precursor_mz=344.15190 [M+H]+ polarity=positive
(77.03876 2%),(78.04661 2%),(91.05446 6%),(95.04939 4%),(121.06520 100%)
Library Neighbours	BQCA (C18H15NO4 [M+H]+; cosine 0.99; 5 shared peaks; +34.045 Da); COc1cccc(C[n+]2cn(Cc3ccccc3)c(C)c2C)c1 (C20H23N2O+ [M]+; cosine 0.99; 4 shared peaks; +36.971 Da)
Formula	C17H18FN5O2
Fragments	121.06520 C8H9O+, 95.04939 C6H7O+, 91.05446 C7H7+
Groups	amide, methoxy, benzene ring, pyrazole
Smiles	COc1ccc(Cn2ccc(NC(=O)c3cnn(CCF)c3)n2)cc1
Instrument	Orbitrap ID-X
Collision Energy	60% (normalized)
